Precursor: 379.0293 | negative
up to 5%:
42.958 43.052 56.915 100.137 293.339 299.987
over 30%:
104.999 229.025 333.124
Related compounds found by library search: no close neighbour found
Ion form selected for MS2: [M-H]-
So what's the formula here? C14H18Cl2N2O4S
Which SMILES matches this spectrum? O=C(O)CS(=O)(=O)CCN1CCN(c2ccc(Cl)cc2Cl)CC1
Instrument: Bruker timsTOF Pro 2
CE: 20 eV
Collision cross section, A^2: 263.0
